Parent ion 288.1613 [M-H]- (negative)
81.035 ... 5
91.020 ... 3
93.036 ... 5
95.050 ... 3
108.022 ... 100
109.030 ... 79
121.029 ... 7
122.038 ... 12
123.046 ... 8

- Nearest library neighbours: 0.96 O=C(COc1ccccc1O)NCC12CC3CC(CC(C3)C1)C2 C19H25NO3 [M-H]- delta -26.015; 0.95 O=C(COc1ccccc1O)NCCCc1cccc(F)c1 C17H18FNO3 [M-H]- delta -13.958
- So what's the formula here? C17H23NO3
- Fragment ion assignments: 123.046 C7H7O2-; 122.038 C7H6O2-; 121.029 C7H5O2-; 109.030 C6H5O2-; 108.022 C6H4O2-; 93.036 C6H5O-; 81.035 C5H5O-
- Top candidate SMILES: CC(NC(=O)COc1ccccc1O)C1CC2CCC1C2
- Instrument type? Bruker timsTOF Pro 2
- CE: 60 eV
- Collision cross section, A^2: 170.3
